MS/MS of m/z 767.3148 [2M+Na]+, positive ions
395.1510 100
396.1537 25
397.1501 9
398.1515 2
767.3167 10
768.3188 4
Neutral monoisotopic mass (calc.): 372.1620. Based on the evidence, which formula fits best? C19H24N4O2S. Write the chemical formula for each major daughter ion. 395.1510 C19H24N4NaO2S+. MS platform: Bruker timsTOF Pro 2. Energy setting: 20 eV. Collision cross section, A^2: 275.4.
